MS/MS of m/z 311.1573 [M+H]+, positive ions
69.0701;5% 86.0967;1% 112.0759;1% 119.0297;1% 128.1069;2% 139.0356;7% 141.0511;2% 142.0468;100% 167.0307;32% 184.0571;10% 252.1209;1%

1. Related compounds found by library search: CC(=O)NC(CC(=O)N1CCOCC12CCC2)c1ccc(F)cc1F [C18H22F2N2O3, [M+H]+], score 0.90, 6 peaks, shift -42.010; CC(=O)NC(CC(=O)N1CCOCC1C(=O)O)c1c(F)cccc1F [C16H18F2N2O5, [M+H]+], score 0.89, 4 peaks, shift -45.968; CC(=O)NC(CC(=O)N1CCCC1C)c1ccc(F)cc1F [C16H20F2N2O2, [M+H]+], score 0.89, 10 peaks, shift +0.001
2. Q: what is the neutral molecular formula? C16H20F2N2O2
3. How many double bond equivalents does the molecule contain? 7
4. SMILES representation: CC(=O)NC(CC(=O)NC1CCCC1)c1c(F)cccc1F
5. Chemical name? N-cyclopentyl-3-(2,6-difluorophenyl)-3-acetamidopropanamide
6. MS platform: Bruker timsTOF Pro 2
7. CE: 40 eV
8. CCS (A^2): 173.0
